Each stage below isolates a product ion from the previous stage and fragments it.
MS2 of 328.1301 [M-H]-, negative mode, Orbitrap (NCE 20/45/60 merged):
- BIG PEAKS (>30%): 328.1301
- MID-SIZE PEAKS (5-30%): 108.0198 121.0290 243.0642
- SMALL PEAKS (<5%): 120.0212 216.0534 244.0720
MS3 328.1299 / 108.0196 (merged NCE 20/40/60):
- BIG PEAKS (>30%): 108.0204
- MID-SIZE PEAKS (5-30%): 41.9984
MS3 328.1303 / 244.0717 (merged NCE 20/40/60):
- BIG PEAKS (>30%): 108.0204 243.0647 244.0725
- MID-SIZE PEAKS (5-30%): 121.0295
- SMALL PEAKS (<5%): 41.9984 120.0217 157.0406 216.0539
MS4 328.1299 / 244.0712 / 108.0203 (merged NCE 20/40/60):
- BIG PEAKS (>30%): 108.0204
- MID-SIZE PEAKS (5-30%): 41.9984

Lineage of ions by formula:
C17H18N3O4-, minus C13H16O3 gives C4H2N3O-
C17H18N3O4-, minus C5H8O gives C12H10N3O3-, minus C8H8O2 gives C4H2N3O-
{"formula": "C17H19N3O4", "smiles": "COC(=O)c1ccc(C(=O)Nc2cnn(C3CCOCC3)c2)cc1"}
